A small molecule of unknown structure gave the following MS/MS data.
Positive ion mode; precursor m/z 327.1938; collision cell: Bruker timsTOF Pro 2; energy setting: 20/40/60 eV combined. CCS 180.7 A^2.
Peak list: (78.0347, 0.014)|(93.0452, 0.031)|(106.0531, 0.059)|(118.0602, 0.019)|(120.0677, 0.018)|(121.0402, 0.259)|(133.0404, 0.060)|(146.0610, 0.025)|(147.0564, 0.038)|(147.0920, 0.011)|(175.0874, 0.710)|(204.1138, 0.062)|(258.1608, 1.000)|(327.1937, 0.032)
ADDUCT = [M+H]+
FRAGMENTS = 258.1608 C15H20N3O+, 204.1138 C11H14N3O+, 175.0874 C10H11N2O+, 147.0564 C8H7N2O+, 133.0404 C7H5N2O+, 121.0402 C6H5N2O+, 106.0531 C6H6N2+, 93.0452 C5H5N2+
FORMULA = C17H22N6O
RDBE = 10
SMILES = N(CC1CC1)c1ccc(C(=O)N2CCCC2Cn2ccnn2)cn1
